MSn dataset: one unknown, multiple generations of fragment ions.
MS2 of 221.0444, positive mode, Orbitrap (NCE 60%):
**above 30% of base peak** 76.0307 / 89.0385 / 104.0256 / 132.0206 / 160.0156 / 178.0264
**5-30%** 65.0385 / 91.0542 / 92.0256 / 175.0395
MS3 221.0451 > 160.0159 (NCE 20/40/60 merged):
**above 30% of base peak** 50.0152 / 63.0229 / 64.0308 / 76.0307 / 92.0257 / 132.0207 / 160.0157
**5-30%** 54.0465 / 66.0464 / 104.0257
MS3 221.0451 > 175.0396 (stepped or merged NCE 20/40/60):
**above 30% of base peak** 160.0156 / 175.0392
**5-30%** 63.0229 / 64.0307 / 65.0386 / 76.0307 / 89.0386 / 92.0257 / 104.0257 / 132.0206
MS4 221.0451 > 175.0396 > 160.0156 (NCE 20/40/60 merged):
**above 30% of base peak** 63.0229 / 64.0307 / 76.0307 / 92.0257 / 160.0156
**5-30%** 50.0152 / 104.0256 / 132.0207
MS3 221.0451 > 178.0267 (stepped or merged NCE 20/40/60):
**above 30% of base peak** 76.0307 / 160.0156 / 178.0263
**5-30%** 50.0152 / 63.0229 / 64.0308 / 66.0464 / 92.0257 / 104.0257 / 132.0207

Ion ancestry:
C11H9O5+ -(C2H5O2)-> C9H4O3+
C11H9O5+ -(CH2O2)-> C10H7O3+ -(CH3)-> C9H4O3+
C11H9O5+ -(C2H3O)-> C9H6O4+
1. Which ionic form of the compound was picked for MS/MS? [M+H-H2O]+
2. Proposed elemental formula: C11H10O6
3. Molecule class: Benzoic acids and derivatives
4. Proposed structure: O=C1OCCc2cc(OC)c(C(=O)O)c(O)c21
